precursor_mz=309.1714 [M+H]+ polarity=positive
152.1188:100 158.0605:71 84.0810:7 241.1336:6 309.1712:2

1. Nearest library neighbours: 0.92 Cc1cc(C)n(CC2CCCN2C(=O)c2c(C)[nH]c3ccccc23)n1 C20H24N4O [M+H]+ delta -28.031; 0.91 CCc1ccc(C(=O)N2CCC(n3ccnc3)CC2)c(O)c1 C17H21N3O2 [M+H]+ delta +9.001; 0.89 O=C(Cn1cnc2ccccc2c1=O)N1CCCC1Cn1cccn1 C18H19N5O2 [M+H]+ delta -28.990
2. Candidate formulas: C18H20N4O (+1.3 ppm), C18H28S2 (+2.9 ppm), C10H24N6O3S (+3.5 ppm), C15H26F2O2S (+6.4 ppm), C13H26FN2O3P (-7.7 ppm); 24 CHNOPSFCl formulas within 10 ppm
3. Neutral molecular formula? C18H20N4O
4. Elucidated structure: Cc1[nH]c2ccccc2c1C(=O)N1CCCC1Cn1cccn1
5. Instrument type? Bruker timsTOF Pro 2
6. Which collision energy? 20 eV
7. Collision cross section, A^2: 173.8
